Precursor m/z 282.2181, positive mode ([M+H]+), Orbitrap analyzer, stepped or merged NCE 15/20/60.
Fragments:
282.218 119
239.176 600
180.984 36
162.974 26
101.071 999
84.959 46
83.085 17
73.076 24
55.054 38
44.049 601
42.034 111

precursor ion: C15H28N3O2+
formula: C15H27N3O2
rdbe: 4
groups: lactam; urea
smiles: CCCC1CCCCC1CNC(=O)N1CC(=O)N(C)C1
